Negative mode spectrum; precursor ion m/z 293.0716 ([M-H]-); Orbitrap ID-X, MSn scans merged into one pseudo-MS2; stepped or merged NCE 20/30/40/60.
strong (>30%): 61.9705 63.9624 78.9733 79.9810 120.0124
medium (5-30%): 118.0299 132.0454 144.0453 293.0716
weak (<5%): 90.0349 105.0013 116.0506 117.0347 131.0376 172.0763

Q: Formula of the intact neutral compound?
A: C12H14N4O3S
Q: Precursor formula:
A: C12H13N4O3S-
Q: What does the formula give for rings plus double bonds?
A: 8
Q: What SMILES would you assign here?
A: O=S(=O)(NCc1cn(-c2ccc(O)cc2)nn1)C1CC1
